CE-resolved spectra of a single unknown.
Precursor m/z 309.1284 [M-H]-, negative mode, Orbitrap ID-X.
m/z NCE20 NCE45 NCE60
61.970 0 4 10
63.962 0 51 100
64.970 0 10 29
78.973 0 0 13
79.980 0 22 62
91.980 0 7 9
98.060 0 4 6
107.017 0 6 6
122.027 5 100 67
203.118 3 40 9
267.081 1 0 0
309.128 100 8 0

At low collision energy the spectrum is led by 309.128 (C15H21N2O3S-); at high energy, 63.962 (O2S-) takes over.
formula	C15H22N2O3S
smiles	CCCS(=O)(=O)NCC1CC(=O)N(Cc2ccccc2)C1
